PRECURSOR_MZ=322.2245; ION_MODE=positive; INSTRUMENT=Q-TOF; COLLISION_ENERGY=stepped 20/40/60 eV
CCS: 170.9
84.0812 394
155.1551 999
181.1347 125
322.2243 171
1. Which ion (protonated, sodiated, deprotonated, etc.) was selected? [M+H]+
2. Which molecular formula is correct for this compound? C16H27N5O2
3. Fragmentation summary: 181.1347 C10H17N2O+, 155.1551 C9H19N2+, 84.0812 C5H10N+
4. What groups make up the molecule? tertiary amine, urea, pyrrolidine
5. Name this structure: N-[3-(3-methyl-1,2,4-oxadiazol-5-yl)propyl]-3-[(pyrrolidin-1-yl)methyl]pyrrolidine-1-carboxamide
6. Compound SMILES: Cc1noc(CCCNC(=O)N2CCC(CN3CCCC3)C2)n1
